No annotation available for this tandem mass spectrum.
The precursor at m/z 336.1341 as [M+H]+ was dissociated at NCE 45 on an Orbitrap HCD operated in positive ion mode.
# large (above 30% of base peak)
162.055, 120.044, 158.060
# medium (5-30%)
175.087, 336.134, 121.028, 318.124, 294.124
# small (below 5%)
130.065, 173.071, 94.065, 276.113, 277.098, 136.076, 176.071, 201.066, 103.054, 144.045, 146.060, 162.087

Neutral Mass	335.1270
Precursor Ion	C19H18N3O3+
Formula	C19H17N3O3
Smiles	CC(=O)Nc1ccc(C(=O)NCc2cncc(-c3ccco3)c2)cc1
